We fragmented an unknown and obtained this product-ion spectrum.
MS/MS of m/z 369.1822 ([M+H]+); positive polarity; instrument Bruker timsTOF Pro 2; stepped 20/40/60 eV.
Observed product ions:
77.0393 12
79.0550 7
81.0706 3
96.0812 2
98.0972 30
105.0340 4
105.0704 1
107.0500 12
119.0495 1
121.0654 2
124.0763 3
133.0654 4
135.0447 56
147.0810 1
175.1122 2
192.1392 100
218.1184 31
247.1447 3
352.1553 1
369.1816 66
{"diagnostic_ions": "77.0393 = phenyl", "formula": "C21H24N2O4", "name": "N-[(1,3-dioxaindan-4-yl)methyl]-4-(phenoxymethyl)piperidine-1-carboxamide", "smiles": "O=C(NCc1cccc2c1OCO2)N1CCC(COc2ccccc2)CC1"}
